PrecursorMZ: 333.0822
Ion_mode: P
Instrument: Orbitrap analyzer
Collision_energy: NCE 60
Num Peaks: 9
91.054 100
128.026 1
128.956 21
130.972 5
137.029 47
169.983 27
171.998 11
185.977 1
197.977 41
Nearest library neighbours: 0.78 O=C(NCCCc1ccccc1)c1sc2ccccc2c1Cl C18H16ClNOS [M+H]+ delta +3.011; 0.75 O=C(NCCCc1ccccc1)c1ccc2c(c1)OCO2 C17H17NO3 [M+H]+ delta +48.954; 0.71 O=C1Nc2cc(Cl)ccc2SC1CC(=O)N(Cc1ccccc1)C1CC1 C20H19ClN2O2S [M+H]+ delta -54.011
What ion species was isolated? [M+H]+
State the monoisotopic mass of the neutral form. 332.0750
Predicted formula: C17H17ClN2OS
Deduce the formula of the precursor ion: C17H18ClN2OS+
Please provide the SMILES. CC(CNC(=O)c1cc2sc(Cl)cc2n1C)c1ccccc1
